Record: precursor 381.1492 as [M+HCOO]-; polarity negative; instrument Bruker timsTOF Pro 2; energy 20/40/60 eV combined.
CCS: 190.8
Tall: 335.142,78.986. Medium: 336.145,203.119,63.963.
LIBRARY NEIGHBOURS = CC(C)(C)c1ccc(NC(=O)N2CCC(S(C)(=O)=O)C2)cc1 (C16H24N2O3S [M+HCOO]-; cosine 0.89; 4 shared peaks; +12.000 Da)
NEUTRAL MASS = 336.1508
FORMULA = C17H24N2O3S
SMILES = N(C(=O)N1CCC(S(C)(=O)=O)C1)C1CCC(C)c2ccccc21
